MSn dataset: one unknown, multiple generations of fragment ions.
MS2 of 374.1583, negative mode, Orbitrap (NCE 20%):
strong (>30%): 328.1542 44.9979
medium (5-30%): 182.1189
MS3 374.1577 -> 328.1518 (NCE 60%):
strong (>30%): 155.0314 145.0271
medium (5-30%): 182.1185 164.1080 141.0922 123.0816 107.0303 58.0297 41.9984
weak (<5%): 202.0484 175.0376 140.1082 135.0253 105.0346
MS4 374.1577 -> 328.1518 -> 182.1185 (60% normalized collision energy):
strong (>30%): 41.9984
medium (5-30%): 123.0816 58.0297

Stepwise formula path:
C18H23F3NO4- -(CH2O2)-> C17H21F3NO2- -(C7H5F3)-> C10H16NO2-
1. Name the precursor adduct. [M+HCOO]-
2. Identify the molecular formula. C17H22F3NO2
3. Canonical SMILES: O=C(CC1CCCCC1)NCC(O)c1ccc(C(F)(F)F)cc1
